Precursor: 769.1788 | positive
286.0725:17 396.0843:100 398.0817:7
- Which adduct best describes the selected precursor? [2M+Na]+
- Neutral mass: 373.0942
- Write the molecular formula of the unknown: C17H16ClN5O3
- Which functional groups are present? urea, benzene ring, piperidine, aryl chloride
- Give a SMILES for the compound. O=C(Nc1ccon1)N1CCCC(c2nc(-c3ccc(Cl)cc3)no2)C1
- Instrument: Bruker timsTOF Pro 2
- Which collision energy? 40 eV
- Collision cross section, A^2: 256.4
